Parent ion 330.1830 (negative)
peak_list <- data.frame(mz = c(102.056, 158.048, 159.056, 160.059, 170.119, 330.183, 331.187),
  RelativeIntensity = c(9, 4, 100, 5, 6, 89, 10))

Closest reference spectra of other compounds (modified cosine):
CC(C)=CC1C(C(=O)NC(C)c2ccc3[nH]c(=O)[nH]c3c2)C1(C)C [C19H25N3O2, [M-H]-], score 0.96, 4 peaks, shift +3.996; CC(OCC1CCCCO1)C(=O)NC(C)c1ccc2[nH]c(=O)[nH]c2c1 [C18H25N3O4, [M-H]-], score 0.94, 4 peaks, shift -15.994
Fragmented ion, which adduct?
[M-H]-
Molecular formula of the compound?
C18H25N3O3
Give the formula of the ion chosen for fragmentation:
C18H24N3O3-
Fragment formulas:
170.119 C9H16NO2-, 159.056 C9H7N2O-, 158.048 C9H6N2O-, 102.056 C4H8NO2-
Translate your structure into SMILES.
CCC(OC1CCCC1)C(=O)NC(C)c1ccc2[nH]c(=O)[nH]c2c1
Instrument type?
Bruker timsTOF Pro 2
CE:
stepped 20/40/60 eV
Collision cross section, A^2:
188.5
